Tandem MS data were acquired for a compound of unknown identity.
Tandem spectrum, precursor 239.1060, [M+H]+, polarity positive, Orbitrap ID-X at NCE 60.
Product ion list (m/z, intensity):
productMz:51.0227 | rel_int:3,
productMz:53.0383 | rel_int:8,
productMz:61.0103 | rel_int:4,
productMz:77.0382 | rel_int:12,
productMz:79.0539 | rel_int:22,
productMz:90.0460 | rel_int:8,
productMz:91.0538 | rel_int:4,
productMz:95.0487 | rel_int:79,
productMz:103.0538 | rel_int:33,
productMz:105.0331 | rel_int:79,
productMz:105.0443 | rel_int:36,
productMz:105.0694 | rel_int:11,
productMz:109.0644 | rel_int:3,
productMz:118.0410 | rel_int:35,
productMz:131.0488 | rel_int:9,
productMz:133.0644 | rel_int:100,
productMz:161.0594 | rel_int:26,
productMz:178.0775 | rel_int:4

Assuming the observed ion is [M+H]+, M is 239.1060 - 1.0073 = 238.0987 Da.
Against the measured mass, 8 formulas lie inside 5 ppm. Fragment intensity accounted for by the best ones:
C6H12F2N6O2 -1.1 ppm, 89%
C16H14O2 -2.8 ppm, 92%
C9H11FN6O +3.7 ppm, 94%
Tied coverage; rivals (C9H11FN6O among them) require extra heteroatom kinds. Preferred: C16H14O2, -2.8 ppm, RDBE 10.
Here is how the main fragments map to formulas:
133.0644 C9H9O+, loss of C7H6O
118.0410 C8H6O+, loss of C8H9O
105.0331 C7H5O+, loss of C9H10O; benzoyl
103.0538 C8H7+, loss of C8H8O2
95.0487 C6H7O+, loss of C10H8O
Substructure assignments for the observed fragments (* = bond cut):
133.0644 *C=Cc1ccc(OC)cc1
118.0410 *C=Cc1ccc(O*)cc1
105.0331 *C(=O)c1ccccc1
103.0538 *C=Cc1ccc(*)cc1
Answer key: 4-Methoxychalcone (C16H14O2); SMILES COc1ccc(C=CC(=O)c2ccccc2)cc1
Chemical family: Linear 1,3-diarylpropanoids
